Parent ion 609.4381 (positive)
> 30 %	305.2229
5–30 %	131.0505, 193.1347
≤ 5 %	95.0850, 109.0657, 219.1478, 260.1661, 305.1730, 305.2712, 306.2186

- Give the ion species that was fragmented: [2M+H]+
- exact_mass_neutral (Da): 304.2151
- Give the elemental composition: C18H28N2O2
- Assign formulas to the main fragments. 305.2229 C18H29N2O2+; 193.1347 C11H17N2O+; 131.0505 C9H7O+
- Write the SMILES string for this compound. C(Cc1ccc(C(=O)NC2CCOC(C)(C)C2)cc1)N(C)C
- Instrument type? Bruker timsTOF Pro 2
- Which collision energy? stepped 20/40/60 eV
- CCS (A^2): 255.6
